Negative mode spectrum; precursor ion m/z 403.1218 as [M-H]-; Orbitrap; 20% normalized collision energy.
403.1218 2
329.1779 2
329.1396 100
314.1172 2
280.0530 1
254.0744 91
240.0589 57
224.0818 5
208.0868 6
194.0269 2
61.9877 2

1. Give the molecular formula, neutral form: C22H20N4O2S
2. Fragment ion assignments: 254.0744 C14H12N3S-; 240.0589 C13H10N3S-; 208.0868 C13H10N3-
3. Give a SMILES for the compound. COc1ccc(NC(=O)CSc2cc(C)nc3c(-c4ccccc4)cnn23)cc1
